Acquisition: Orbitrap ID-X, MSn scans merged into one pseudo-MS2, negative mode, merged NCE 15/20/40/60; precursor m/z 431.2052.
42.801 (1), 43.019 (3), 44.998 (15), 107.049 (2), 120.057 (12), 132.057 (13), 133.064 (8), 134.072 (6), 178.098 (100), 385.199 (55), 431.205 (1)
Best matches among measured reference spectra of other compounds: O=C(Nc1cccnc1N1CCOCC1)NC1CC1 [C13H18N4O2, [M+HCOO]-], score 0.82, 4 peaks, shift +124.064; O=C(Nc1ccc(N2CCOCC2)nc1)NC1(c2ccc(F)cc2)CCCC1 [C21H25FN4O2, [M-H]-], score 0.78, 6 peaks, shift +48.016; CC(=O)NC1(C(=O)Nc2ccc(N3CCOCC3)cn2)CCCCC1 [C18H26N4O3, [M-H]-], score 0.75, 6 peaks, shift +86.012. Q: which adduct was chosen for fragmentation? [M+HCOO]-. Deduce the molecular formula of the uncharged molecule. C19H26N6O3. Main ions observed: 385.199 C19H25N6O3-, 178.098 C9H12N3O-, 134.072 C7H8N3-, 133.064 C7H7N3-, 132.057 C7H6N3-, 120.057 C6H6N3-, 43.019 C2H3O-. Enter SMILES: Cn1cc(C2OCCCC2NC(=O)Nc2ccc(N3CCOCC3)nc2)cn1.
